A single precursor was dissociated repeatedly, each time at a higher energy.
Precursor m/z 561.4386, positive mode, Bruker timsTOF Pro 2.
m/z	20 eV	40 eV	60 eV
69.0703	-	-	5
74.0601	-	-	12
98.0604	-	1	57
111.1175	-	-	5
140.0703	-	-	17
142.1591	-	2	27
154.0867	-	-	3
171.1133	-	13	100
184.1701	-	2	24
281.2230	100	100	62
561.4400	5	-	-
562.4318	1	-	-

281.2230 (C16H29N2O2+) is most intense at low collision energy but is overtaken by 171.1133 (C8H15N2O2+) at high collision energy.
{"adduct": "[2M+H]+", "formula": "C16H28N2O2", "smiles": "N(C)(C(=O)CC1CCCC(=O)N1)C1CCC(C)(C)CC1"}
